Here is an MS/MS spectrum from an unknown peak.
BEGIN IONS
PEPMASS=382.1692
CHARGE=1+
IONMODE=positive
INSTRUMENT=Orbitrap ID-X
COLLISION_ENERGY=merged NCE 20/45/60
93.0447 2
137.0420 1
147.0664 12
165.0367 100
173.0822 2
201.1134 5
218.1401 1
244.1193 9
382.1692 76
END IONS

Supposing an [M+H]+ ion, M works out to 382.1692 - 1.0073 = 381.1619 Da.
Filtering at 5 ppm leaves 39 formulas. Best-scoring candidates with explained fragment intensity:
C20H23N5OS -1.1 ppm, 100%
C14H28ClF4N3S -2.5 ppm, 88%
C17H24FN5O2S -4.1 ppm, 100%
Tied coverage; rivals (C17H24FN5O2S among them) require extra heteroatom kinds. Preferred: C20H23N5OS, -1.1 ppm, RDBE 12.
Top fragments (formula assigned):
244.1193 C12H14N5O+, loss of C8H10S
201.1134 C11H13N4+, loss of C9H11NOS
165.0367 C9H9OS+, loss of C11H15N5
147.0664 C7H7N4+, loss of C13H17NOS
Fragmentation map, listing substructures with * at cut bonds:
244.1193 *C(=O)NC1CCN(c2nnc3ccccn23)CC1
201.1134 *C1CCN(c2nnc3ccccn23)CC1
165.0367 *C(=O)c1cc2c(s1)CCCC2
Result: N-(1-{[1,2,4]TRIAZOLO[4,3-A]PYRIDIN-3-YL}PIPERIDIN-4-YL)-4,5,6,7-TETRAHYDRO-1-BENZOTHIOPHENE-2-CARBOXAMIDE | C20H23N5OS | O=C(NC1CCN(c2nnc3ccccn23)CC1)c1cc2c(s1)CCCC2
